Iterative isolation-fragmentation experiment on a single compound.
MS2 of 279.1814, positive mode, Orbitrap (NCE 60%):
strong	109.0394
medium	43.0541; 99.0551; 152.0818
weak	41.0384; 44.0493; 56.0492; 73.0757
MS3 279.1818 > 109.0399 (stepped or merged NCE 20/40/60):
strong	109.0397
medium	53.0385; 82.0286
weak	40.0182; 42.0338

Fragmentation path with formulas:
C14H23N4O2+ -(C9H18N2O)-> C5H5N2O+
So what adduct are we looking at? [M+H]+
Neutral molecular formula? C14H22N4O2
Best-matching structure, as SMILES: CCC(CC)n1ncc(C(=O)N2CCNC(=O)C2)c1C
